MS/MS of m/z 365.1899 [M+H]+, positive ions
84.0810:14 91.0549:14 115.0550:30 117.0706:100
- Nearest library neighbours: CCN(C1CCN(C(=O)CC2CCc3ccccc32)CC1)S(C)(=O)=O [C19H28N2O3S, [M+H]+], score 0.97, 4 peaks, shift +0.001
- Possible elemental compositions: C19H28N2O3S (+1.5 ppm), C17H30FO5P (+3.1 ppm), C20H21FN6 (+4.0 ppm); 58 CHNOPSFCl formulas within 10 ppm
- Determine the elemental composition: C19H28N2O3S
- Hallmark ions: 91.0549 = benzyl/tropylium, 84.0810 = tetrahydropyridinium (piperidine type)
- Propose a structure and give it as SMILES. CCCS(=O)(=O)NC1CCN(C(=O)CC2CCc3ccccc32)CC1
- MS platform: Bruker timsTOF Pro 2
- Which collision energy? 60 eV
- Collision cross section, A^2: 188.9
